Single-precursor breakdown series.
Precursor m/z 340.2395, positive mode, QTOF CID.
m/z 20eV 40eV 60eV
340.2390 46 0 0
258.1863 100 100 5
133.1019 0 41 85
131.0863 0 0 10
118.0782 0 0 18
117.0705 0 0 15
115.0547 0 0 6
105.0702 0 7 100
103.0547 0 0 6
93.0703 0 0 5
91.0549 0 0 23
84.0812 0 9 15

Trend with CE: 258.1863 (C17H24NO+) dominant early, 105.0702 (C8H9+) dominant late.
ADDUCT	[M+H]+
FRAGMENTS	258.1863 C17H24NO+; 133.1019 C10H13+; 131.0863 C10H11+; 118.0782 C9H10+; 117.0705 C9H9+; 105.0702 C8H9+; 91.0549 C7H7+; 84.0812 C5H10N+
FORMULA	C21H29N3O
SMILES	c1(C(C)C)ccc(CCC(=O)N2CCCC2Cn2ccnc2C)cc1
